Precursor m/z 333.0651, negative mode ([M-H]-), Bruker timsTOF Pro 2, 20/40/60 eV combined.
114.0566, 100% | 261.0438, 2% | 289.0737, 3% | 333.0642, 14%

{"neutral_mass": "334.0720", "candidate_formulas": "C16H15ClN2O4 (+1.0 ppm), C12H19ClF3O3P (+3.4 ppm), C15H15F4O2P (-6.6 ppm); 97 CHNOPSFCl formulas within 10 ppm", "formula": "C16H15ClN2O4", "precursor_ion": "C16H14ClN2O4-", "fragments": "289.0737 C15H14ClN2O2-, 114.0566 C5H8NO2-", "smiles": "O=C(O)C1CCCN1C(=O)Cc1coc(-c2ccc(Cl)cc2)n1"}
